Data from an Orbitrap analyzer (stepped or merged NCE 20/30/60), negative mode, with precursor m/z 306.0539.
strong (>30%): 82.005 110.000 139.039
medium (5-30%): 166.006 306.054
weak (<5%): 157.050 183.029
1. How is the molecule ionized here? [M-H]-
2. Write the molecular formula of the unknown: C15H14ClNO4
3. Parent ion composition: C15H13ClNO4-
4. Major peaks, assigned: 166.006 C8H5ClNO-; 139.039 C7H7O3-
5. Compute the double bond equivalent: 9
6. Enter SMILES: CCOc1coc(C(=O)NCc2ccccc2Cl)cc1=O
